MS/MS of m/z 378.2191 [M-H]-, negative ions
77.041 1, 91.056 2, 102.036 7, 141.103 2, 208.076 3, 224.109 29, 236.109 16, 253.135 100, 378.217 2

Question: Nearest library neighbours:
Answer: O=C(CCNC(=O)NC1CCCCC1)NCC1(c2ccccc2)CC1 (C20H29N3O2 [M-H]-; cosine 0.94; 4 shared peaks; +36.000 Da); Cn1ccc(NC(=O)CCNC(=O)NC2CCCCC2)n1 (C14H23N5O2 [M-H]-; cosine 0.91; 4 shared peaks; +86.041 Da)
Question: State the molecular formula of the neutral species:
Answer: C23H29N3O2
Question: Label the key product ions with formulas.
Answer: 253.135 C16H17N2O-; 236.109 C16H14NO-; 224.109 C15H14NO-; 102.036 C7H4N-
Question: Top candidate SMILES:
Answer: C1CCCCC1NC(=O)NCCC(=O)NC(c1ccccc1)c1ccccc1
Question: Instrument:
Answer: Bruker timsTOF Pro 2
Question: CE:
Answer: stepped 20/40/60 eV
Question: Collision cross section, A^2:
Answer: 199.0
